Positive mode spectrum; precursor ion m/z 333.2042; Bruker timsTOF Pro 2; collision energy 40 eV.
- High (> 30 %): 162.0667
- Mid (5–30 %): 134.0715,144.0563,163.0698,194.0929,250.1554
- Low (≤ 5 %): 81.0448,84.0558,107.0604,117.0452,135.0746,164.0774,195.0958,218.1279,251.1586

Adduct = [M+H]+
Neutral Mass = 332.1961
Precursor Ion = C16H25N6O2+
Fragments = 250.1554 C13H20N3O2+; 194.0929 C9H12N3O2+; 162.0667 C8H8N3O+; 144.0563 C8H6N3+; 134.0715 C7H8N3+
Formula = C16H24N6O2
Rdbe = 8
Groups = methoxy; aniline nitrogen; pyrrolidine
Smiles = COC1CC(c2nncn2C)N(c2cncc(OCC(C)C)n2)C1
